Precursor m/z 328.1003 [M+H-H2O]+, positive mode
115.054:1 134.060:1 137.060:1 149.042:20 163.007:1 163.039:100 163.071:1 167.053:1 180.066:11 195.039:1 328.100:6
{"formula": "C18H19NO4S", "precursor_ion": "C18H18NO3S+", "fragments": "180.066 C9H10NO3+, 163.039 C9H7O3+, 149.042 C9H9S+", "rdbe": "10", "smiles": "COC(=O)c1ccc(C(=O)NCC2(O)CCCc3sccc32)cc1", "name": "methyl 4-{[(4-hydroxy-4,5,6,7-tetrahydro-1-benzothiophen-4-yl)methyl]carbamoyl}benzoate", "instrument": "Orbitrap ID-X", "collision_energy": "NCE 30%"}
